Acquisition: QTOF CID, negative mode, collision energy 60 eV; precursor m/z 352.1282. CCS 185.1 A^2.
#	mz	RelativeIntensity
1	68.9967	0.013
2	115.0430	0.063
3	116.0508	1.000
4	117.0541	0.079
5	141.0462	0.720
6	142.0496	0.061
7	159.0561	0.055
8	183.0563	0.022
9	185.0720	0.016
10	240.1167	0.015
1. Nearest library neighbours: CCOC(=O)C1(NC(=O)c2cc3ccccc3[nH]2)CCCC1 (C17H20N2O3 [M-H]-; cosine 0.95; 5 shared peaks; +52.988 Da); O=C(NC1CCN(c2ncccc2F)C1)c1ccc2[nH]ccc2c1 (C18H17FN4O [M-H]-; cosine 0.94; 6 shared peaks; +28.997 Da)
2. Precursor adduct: [M-H]-
3. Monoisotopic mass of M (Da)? 353.1351
4. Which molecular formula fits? C17H18F3N3O2
5. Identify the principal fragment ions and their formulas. 159.0561 C9H7N2O-, 141.0462 C9H5N2-, 116.0508 C8H6N-, 115.0430 C8H5N-
6. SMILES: c12cc[nH]c1ccc(C(=O)NC1CCC(C(F)(F)F)N(C(C)=O)C1)c2
